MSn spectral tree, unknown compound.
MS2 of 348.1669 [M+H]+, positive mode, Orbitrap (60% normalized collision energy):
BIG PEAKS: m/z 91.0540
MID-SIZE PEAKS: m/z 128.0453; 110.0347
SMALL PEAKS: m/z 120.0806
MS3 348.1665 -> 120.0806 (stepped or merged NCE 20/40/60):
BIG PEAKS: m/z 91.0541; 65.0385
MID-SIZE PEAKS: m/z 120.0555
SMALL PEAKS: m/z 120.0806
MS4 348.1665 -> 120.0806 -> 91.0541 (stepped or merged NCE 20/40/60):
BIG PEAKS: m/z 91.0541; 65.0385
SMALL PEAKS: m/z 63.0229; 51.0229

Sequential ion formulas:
C16H22N5O4+ -(C8H12N4O4)-> C8H10N+ -(CH3N)-> C7H7+
1. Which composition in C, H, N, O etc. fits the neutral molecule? C16H21N5O4
2. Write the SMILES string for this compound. NC(=O)c1ncn(C2OC(CNCc3ccccc3)C(O)C2O)c1N
